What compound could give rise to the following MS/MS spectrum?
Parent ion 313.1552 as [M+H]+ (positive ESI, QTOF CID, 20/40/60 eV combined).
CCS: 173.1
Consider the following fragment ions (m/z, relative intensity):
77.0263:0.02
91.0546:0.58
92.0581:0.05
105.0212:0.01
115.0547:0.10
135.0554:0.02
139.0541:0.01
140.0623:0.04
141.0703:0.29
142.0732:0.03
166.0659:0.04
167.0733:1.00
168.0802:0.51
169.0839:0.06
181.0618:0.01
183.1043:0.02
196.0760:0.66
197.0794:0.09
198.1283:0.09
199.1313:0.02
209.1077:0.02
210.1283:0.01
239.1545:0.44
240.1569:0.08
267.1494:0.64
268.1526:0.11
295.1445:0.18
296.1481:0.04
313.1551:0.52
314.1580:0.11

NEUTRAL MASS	312.1474
PRECURSOR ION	C18H21N2O3+
FRAGMENTS	267.1494 C17H19N2O+, 239.1545 C16H19N2+, 91.0546 C7H7+
NEUTRAL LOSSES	CH2O2 (formic acid (or H2O + CO)) to 267.1494
DIAGNOSTIC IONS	91.0546 = benzyl/tropylium
FORMULA	C18H20N2O3
RDBE	10
GROUPS	carboxylic acid, amide, benzene ring, pyridine
SMILES	CCC(Cc1ccccc1)N(C)C(=O)c1ccnc(C(=O)O)c1
